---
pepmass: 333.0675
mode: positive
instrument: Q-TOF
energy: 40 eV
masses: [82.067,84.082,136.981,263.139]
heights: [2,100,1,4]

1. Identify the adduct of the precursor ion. [M+H]+
2. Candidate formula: C13H17ClN2O4S
3. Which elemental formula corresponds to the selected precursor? C13H18ClN2O4S+
4. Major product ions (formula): 84.082 C5H10N+
5. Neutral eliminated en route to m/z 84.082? C8H8ClNO4S
6. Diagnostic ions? 84.082 = tetrahydropyridinium (piperidine type)
7. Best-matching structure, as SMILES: COC(=O)c1ccc(S(=O)(=O)NC2CCCNC2)cc1Cl
8. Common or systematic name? methyl 2-chloro-4-[(piperidin-3-yl)sulfamoyl]benzoate
